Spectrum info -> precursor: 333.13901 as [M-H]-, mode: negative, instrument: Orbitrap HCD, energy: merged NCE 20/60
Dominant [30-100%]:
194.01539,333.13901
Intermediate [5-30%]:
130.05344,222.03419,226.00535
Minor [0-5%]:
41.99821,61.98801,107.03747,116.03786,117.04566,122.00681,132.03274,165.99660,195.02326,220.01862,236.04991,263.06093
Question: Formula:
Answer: C16H22N4O2S
Question: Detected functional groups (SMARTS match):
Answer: tertiary amine, aniline nitrogen, sulfonamide, benzene ring, piperazine
Question: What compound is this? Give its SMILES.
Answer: O=S1(=O)N=C(CN2CCN(CC3CC3)CC2)Nc2ccccc21
